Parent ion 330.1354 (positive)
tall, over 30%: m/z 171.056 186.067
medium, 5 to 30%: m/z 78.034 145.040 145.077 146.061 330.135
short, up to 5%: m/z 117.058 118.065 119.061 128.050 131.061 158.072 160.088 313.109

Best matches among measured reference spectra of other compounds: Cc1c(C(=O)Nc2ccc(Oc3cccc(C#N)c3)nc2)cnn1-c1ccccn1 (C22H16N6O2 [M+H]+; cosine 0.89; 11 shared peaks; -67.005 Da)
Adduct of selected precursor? [M+H]+
Q: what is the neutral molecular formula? C19H15N5O
Looking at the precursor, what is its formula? C19H16N5O+
Main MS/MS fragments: 186.067 C10H8N3O+, 171.056 C10H7N2O+, 145.077 C9H9N2+
Enter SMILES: Cc1c(C(=O)Nc2cnc3ccccc3c2)cnn1-c1ccccn1
Identity: 5-methyl-1-(pyridin-2-yl)-N-(quinolin-3-yl)-1H-pyrazole-4-carboxamide
Which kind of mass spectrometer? Bruker timsTOF Pro 2
Energy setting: 40 eV
Collision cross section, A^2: 184.3
